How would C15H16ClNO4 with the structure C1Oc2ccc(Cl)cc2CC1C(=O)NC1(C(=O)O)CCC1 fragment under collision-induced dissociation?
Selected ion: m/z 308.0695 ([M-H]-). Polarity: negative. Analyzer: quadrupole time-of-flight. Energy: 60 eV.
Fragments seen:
mass=167.0265;height=100,
mass=114.0570;height=33,
mass=86.0246;height=30,
mass=96.0469;height=9,
mass=130.0422;height=9,
mass=181.0075;height=6,
mass=131.0487;height=5,
mass=140.0033;height=5
Collision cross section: 177.2
